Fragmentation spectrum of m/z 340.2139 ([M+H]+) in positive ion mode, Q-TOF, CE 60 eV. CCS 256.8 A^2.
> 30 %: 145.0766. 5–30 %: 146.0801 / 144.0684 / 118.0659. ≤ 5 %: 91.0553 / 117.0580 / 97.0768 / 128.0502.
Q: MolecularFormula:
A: C19H25N5O
Q: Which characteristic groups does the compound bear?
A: methoxy; tertiary amine; benzene ring; pyrrolidine; imidazole
Q: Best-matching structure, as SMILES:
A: COC1CC(c2nc(C)c(C)[nH]2)N(Cc2ccc3c(c2)ncn3C)C1
Q: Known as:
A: 5-{[(2S,4R)-2-(4,5-dimethyl-1H-imidazol-2-yl)-4-methoxypyrrolidin-1-yl]methyl}-1-methyl-1H-1,3-benzodiazole
